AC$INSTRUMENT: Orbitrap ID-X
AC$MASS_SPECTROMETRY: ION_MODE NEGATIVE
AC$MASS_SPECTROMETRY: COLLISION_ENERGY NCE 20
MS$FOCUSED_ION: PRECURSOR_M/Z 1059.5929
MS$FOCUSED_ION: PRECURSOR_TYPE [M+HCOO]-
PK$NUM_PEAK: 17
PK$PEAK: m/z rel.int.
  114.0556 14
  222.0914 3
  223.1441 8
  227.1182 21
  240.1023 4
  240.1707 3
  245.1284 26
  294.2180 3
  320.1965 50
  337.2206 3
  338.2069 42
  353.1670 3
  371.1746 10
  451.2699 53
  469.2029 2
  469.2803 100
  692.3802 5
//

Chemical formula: C58H78N8O8. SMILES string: CNC(C)C(=O)NC(C(=O)N1CCCC1C(=O)NC1c2ccccc2CC1OCC#CC#CCOC1Cc2ccccc2C1NC(=O)C1CCCN1C(=O)C(NC(=O)C(C)NC)C1CCCCC1)C1CCCCC1.
